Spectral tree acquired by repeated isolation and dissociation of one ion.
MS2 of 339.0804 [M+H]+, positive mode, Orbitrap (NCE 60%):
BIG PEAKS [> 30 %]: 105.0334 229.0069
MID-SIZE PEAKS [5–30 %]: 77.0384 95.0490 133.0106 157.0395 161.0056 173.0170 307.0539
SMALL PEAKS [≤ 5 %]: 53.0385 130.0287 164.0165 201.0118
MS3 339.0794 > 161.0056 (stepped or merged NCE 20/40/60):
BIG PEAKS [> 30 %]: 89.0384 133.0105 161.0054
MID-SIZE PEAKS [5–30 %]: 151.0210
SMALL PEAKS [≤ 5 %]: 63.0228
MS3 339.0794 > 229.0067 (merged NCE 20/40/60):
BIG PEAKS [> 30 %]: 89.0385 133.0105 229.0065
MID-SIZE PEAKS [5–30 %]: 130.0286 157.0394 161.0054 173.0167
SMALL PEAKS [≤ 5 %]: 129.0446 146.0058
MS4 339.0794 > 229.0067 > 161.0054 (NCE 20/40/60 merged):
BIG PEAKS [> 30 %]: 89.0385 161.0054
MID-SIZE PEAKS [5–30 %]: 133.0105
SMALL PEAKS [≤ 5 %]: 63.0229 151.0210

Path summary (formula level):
C18H15N2O3S+ -(C7H10O)-> C11H5N2O2S+
1. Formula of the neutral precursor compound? C18H14N2O3S
2. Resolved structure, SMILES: COC(=O)Nc1nc(-c2ccccc2)c(C(=O)c2ccccc2)s1
